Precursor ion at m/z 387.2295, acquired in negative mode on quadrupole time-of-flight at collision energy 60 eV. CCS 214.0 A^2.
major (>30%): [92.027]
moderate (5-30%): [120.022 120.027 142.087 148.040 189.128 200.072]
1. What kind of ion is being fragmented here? [M-H]-
2. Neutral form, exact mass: 388.2362
3. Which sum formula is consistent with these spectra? C22H32N2O4
4. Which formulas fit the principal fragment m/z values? 148.040 C8H6NO2-, 142.087 C7H12NO2-, 92.027 C6H4O-
5. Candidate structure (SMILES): CN(CC(=O)O)C1CCN(C(=O)c2ccc(OCC3CCCCC3)cc2)CC1
